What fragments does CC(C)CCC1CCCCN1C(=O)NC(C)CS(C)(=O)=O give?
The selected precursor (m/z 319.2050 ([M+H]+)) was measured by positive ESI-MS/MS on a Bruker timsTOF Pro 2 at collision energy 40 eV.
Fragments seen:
182.155 <100>;
140.108 <40>;
126.092 <97>;
112.076 <85>;
98.061 <29>;
95.086 <21>;
84.081 <23>;
83.086 <45>
